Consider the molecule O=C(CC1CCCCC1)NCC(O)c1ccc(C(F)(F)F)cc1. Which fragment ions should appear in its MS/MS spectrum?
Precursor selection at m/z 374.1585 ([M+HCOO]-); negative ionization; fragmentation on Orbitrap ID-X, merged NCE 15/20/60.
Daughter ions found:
+++ (>30%): 44.998 328.153. ++ (5-30%): 155.031 182.118 374.158. + (<5%): 145.026.
